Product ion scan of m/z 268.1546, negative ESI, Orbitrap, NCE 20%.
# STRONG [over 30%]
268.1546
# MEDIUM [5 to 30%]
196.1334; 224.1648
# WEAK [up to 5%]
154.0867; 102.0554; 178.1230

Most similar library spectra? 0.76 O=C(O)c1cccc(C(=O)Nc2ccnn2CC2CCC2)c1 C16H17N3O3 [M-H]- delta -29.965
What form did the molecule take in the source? [M-H]-
Which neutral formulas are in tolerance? C9H24ClN5O2 (+0.1 ppm), C8H24N5O3P (+0.7 ppm), C12H25F2NOS (-2.3 ppm), C14H23NO4 (-3.1 ppm); 6 CHNOPSFCl formulas within 5 ppm
Elemental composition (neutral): C14H23NO4
Fragment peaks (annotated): 224.1648 C13H22NO2-; 196.1334 C11H18NO2-
Canonical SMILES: CCOC(CC)C(=O)N1CCC2(CC1)CC2C(=O)O
